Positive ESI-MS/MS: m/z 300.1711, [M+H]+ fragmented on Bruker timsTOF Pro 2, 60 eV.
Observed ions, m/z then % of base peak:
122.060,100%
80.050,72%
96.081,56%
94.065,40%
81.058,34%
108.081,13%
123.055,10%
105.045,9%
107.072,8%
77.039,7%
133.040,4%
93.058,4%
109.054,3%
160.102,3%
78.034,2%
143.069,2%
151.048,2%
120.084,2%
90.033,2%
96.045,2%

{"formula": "C17H21N3O2", "smiles": "C(NC(=O)c1ccc(C)n1C)c1ccnc(OCC2CC2)c1"}
